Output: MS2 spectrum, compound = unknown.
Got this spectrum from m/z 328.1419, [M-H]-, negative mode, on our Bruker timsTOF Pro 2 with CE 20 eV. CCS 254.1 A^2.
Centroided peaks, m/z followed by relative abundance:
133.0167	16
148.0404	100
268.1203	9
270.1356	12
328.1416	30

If [M-H]- is correct, the neutral compound is 328.1419 + 1.0073 = 329.1492 Da.
Accurate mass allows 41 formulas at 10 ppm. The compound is C16H19N5O3 (+1.2 ppm, 10 rings plus double bonds).
Fragment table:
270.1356 C14H16N5O-, loss of C2H2O2
268.1203 C14H14N5O-, loss of C2H4O2
148.0404 C8H6NO2-, loss of C8H12N4O
133.0167 C5HN4O-, loss of C11H17NO2
Product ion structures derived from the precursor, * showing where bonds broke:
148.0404 *Oc1ccc(C#N)cc1OC
Final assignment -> 2-(4-cyano-2-methoxyphenoxy)-N-[1-methyl-3-(propan-2-yl)-1H-1,2,4-triazol-5-yl]acetamide, C16H19N5O3, COc1cc(C#N)ccc1OCC(=O)Nc1nc(C(C)C)nn1C
